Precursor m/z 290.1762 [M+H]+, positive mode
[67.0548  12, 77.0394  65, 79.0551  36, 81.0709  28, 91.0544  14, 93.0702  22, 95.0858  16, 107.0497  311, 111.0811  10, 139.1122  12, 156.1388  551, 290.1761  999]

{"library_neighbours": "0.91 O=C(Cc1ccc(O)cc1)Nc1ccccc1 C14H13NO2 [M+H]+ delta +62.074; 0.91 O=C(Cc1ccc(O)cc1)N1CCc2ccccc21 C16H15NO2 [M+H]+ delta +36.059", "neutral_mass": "289.1678", "candidate_formulas": "C10H23N7OS (+1.5 ppm), C17H23NO3 (+3.9 ppm), C12H24ClN5O (+6.9 ppm); 12 CHNOPSFCl formulas within 10 ppm", "formula": "C17H23NO3", "diagnostic_ions": "77.0394 = phenyl", "groups": "amide; phenol; benzene ring; piperidine", "smiles": "O=C(Cc1cccc(O)c1)N1CCC2(CCOCC2)CC1", "instrument": "Bruker timsTOF Pro 2", "collision_energy": "stepped 20/40/60 eV"}
